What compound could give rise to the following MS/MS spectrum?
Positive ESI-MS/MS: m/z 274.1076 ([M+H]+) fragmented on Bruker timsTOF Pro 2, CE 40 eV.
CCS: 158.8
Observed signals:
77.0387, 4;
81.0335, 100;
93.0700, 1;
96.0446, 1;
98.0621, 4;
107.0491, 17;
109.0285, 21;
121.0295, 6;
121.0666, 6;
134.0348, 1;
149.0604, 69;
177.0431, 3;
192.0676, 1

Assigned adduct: [M+H]+. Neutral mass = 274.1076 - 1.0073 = 273.1003 Da.
Neutral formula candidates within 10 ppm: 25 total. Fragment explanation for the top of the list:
C15H15NO4 +0.8 ppm, 98%
C8H15N7O2S -1.7 ppm, 97%
C10H16ClN5O2 +3.9 ppm, 98%
C9H16N5O3P +4.6 ppm, 98%
C8H12FN7O3 +6.4 ppm, 98%
Rather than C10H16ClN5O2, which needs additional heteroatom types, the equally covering C15H15NO4 is selected (+0.8 ppm, RDBE 9).
Fragments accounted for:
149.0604 C9H9O2+, loss of C6H7NO2
121.0666 C8H9O+, loss of C7H7NO3
121.0295 C7H5O2+, loss of C8H11NO2
109.0285 C6H5O2+, loss of C9H11NO2
107.0491 C7H7O+, loss of C8H9NO3
98.0621 C5H8NO+, loss of C10H8O3
81.0335 C5H5O+, loss of C10H11NO3
77.0387 C6H5+, loss of C9H11NO4; phenyl
Product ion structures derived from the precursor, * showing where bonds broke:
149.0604 *C1Oc2ccccc2OC1C
121.0666 *c1ccccc1OC(*)C
109.0285 *Oc1ccccc1O*
98.0621 *NCc1ccco1
Result: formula C15H15NO4, SMILES CC1Oc2ccccc2OC1C(=O)NCc1ccco1
